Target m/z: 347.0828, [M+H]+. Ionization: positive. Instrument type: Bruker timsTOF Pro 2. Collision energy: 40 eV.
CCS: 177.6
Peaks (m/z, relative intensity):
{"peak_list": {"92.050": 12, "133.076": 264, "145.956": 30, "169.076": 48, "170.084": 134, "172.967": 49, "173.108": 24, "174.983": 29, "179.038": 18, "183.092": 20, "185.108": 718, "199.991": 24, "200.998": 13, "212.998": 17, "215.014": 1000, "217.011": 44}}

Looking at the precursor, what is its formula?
C17H17Cl2N4+
Which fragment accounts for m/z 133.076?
C8H9N2+
Precursor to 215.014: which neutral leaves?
C8H8N2
State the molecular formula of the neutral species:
C17H16Cl2N4
Q: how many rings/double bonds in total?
11
Elucidated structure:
Cn1c(C2CCCN2c2ncc(Cl)cc2Cl)nc2ccccc21
What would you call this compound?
2-[1-(3,5-dichloropyridin-2-yl)pyrrolidin-2-yl]-1-methyl-1H-1,3-benzodiazole
